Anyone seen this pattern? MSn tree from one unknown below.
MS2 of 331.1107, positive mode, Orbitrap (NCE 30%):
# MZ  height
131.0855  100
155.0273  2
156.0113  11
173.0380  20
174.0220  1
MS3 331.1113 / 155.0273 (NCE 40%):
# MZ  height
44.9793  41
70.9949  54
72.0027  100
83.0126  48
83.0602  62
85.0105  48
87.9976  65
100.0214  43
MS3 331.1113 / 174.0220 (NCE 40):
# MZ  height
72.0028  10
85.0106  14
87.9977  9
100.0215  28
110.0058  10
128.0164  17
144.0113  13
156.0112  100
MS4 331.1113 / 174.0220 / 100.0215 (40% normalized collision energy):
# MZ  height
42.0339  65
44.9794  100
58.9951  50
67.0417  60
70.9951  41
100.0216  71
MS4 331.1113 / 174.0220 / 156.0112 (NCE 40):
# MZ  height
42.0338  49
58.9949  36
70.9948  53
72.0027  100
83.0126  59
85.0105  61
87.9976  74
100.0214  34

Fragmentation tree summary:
C17H19N2O3S+, minus C11H12O2 gives C6H7N2OS+
1. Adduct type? [M+H]+
2. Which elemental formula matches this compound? C17H18N2O3S
3. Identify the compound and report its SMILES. Cc1nc(CNC(=O)C2CCCc3ccccc32)sc1C(=O)O
